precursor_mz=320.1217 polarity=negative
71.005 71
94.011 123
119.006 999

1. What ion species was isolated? [M-H]-
2. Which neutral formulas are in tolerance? C16H17F2N3O2 (+0.3 ppm), C10H19N5O7 (+1.6 ppm), C9H22F3N5S2 (+6.6 ppm), C8H22ClF2N7S (-7.5 ppm); 43 CHNOPSFCl formulas within 10 ppm
3. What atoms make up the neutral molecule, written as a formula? C16H17F2N3O2
4. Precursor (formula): C16H16F2N3O2-
5. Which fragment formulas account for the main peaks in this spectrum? 119.006 C3HF2N2O-, 71.005 C2FN2-
6. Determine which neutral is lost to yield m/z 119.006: C13H15NO
7. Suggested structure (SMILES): Cc1cc(C)cc(C(=O)NC2(c3noc(C(F)F)n3)CCC2)c1
8. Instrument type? Bruker timsTOF Pro 2
9. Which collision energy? 60 eV
10. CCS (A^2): 179.8
